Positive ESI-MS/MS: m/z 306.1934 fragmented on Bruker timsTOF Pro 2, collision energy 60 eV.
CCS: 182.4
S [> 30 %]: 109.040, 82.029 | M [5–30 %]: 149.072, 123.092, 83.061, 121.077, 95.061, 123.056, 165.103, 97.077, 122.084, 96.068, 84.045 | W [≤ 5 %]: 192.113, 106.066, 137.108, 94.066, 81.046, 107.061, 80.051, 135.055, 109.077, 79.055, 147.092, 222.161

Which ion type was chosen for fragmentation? [M+H]+. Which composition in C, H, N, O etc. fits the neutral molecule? C15H23N5O2. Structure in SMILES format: Cc1noc(C(C)(C)NC(=O)c2cn(C)nc2C(C)(C)C)n1.
